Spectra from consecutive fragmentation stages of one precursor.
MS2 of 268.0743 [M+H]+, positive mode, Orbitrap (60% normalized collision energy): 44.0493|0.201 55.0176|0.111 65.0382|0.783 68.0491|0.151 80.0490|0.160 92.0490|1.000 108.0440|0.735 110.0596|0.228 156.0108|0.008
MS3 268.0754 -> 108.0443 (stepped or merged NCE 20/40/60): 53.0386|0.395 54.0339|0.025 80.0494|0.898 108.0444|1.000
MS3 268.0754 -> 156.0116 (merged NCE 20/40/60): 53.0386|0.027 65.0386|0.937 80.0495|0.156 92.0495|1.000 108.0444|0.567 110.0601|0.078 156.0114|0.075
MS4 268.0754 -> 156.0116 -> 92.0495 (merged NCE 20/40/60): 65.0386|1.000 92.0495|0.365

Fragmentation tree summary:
C11H14N3O3S+ -(C5H8N2O)-> C6H6NO2S+ -(O2S)-> C6H6N+
Question: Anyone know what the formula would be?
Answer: C11H13N3O3S
Question: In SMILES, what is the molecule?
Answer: Cc1noc(NS(=O)(=O)c2ccc(N)cc2)c1C
Question: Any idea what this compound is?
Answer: sulfisoxazole
